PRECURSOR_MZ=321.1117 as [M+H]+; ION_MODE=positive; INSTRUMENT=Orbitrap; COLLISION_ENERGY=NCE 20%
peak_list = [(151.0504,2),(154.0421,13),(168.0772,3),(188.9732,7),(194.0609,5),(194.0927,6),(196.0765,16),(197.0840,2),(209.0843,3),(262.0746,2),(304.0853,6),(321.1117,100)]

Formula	C15H17ClN4O2
Fragments	304.0853 C15H15ClN3O2+; 194.0927 C9H12N3O2+; 154.0421 C8H9ClN+
Neutral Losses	H3N (ammonia) to 304.0853
Smiles	c1(=O)cc(CN2CCN(c3ccc(Cl)cc3)CC2)[nH]c(=O)[nH]1
